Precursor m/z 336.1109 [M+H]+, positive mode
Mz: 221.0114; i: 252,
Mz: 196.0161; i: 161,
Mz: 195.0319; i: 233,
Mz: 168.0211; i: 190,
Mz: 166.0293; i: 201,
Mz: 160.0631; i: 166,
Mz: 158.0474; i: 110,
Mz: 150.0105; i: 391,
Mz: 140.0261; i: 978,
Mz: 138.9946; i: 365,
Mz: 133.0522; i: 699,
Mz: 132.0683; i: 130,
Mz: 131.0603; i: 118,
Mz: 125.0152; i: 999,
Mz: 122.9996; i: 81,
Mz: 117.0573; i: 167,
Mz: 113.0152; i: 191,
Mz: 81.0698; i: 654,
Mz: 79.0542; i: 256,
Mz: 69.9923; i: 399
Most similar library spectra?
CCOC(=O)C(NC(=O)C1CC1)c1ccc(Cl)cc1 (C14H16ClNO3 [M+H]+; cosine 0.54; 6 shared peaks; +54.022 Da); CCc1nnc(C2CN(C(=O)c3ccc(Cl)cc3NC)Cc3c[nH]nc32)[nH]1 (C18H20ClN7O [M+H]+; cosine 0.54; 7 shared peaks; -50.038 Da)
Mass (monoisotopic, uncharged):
335.1037
Assigned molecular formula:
C16H18ClN3O3
Which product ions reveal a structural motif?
125.0152 = chlorobenzyl
Which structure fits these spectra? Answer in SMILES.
N(C(=O)NC1CCC(O)CC1)c1cc(-c2cccc(Cl)c2)on1
MS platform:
Orbitrap ID-X
Collision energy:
60% (normalized)
